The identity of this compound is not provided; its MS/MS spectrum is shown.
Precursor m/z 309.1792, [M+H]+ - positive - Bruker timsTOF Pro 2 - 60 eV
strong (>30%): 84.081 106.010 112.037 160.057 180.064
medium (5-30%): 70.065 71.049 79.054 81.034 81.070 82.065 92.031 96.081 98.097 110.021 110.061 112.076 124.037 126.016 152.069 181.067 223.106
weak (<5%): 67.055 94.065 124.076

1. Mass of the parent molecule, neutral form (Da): 308.1712
2. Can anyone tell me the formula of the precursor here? C14H24F3N2O2+
3. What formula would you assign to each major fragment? 180.064 C7H9F3NO+; 112.037 C3H5F3N+; 106.010 C3H2F2NO+
4. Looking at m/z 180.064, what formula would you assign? C7H9F3NO+
5. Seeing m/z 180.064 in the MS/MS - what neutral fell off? C7H15NO
6. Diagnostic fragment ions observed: 84.081 = tetrahydropyridinium (piperidine type)
7. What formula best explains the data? C14H23F3N2O2
8. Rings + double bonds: 3
9. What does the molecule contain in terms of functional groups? amide, tertiary amine, piperidine, trifluoromethyl
10. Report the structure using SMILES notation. O=C(NCC(F)(F)F)C1CCCN(CCC2CCCO2)C1
